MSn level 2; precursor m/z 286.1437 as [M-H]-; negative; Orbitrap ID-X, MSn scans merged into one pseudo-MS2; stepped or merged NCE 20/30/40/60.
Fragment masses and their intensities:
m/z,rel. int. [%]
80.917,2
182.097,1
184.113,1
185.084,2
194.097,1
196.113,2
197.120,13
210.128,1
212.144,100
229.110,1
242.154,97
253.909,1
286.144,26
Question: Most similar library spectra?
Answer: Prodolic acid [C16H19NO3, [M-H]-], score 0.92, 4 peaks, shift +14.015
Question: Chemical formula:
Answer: C17H21NO3
Question: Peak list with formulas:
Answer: 242.154 C16H20NO-, 212.144 C15H18N-, 197.120 C14H15N-
Question: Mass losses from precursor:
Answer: CO2 (carbon dioxide) to 242.154
Question: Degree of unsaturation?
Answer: 8
Question: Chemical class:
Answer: Indoles and derivatives / Indolyl carboxylic acids and derivatives
Question: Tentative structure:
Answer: CCc1cccc2c3c([nH]c12)C(CC)(CC(=O)O)OCC3
Question: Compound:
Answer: etodolac
